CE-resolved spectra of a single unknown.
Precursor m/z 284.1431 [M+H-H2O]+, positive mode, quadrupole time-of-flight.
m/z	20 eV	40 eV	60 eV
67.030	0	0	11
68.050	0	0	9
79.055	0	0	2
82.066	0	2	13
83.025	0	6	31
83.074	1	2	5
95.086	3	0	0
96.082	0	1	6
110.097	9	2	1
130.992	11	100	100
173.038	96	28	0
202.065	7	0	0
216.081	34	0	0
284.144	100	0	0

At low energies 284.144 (C13H22N3O2S+) dominates the spectrum; 130.992 (C3H3N2O2S+) does so at high energies.
Formula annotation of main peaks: 216.081 C8H14N3O2S+; 173.038 C6H9N2O2S+; 130.992 C3H3N2O2S+; 82.066 C5H8N+; 67.030 C3H3N2+
Formula: C13H23N3O3S
Structure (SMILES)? N1(S(=O)(=O)c2cnn(C(C)C)c2)CCCC(C)(O)CC1
